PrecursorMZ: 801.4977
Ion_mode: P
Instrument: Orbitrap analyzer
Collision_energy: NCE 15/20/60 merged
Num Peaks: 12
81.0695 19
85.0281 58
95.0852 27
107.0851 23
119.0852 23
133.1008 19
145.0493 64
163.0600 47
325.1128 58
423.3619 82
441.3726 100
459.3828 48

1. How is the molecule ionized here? [M+H]+
2. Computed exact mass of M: 800.4922
3. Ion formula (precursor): C42H73O14+
4. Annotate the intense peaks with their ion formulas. 441.3726 C30H49O2+; 423.3619 C30H47O+; 325.1128 C12H21O10+; 145.0493 C6H9O4+; 85.0281 C4H5O2+
5. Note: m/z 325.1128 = C12H21O10+
6. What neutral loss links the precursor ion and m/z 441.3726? C12H24O12
7. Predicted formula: C42H72O14
8. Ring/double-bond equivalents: 7
9. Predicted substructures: alcohol; glycoside; steroid-type tetracycle
10. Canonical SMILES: CC(CCC(OC1OC(CO)C(O)C(O)C1OC1OC(CO)C(O)C(O)C1O)C(C)(C)O)C1CCC2(C)C3CC=C4C(CCC(O)C4(C)C)C3(C)C(O)CC12C
11. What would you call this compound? Mogroside II-A
